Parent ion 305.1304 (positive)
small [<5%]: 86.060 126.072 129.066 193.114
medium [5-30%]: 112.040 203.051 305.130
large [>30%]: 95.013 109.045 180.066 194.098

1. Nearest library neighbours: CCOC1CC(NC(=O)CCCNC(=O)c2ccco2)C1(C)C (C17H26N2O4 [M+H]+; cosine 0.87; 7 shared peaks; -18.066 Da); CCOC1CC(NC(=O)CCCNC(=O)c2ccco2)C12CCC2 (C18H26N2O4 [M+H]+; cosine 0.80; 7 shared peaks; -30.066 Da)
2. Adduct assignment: [M+H]+
3. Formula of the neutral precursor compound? C16H17FN2O3
4. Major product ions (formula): 194.098 C11H13FNO+, 193.114 C11H14FN2+, 180.066 C9H10NO3+, 129.066 C5H9N2O2+, 112.040 C5H6NO2+, 109.045 C7H6F+, 95.013 C5H3O2+
5. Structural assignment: O=C(CCCNC(=O)c1ccco1)NCc1ccc(F)cc1
6. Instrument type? Bruker timsTOF Pro 2
7. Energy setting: 20 eV
8. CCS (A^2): 173.1
